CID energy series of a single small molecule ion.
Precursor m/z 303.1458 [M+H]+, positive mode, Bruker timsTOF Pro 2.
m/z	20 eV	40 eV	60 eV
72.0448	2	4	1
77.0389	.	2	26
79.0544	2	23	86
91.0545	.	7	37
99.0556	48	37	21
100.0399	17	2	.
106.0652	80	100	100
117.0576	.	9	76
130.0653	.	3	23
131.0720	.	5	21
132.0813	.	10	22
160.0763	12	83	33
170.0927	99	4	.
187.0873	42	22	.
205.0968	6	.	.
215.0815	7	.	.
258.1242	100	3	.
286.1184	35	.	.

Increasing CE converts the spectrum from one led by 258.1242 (C14H16N3O2+) to one led by 106.0652 (C7H8N+).
Question: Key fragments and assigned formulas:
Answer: 286.1184 C15H16N3O3+; 258.1242 C14H16N3O2+; 187.0873 C11H11N2O+; 170.0927 C7H12N3O2+; 160.0763 C10H10NO+; 132.0813 C9H10N+; 130.0653 C9H8N+; 117.0576 C8H7N+
Question: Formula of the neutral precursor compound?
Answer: C15H18N4O3
Question: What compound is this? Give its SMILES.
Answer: NC(C(=O)N(C)CC(=O)Nc1cc(C)on1)c1ccccc1
Question: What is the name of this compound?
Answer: 2-amino-N-methyl-N-{[(5-methyl-1,2-oxazol-3-yl)carbamoyl]methyl}-2-phenylacetamide
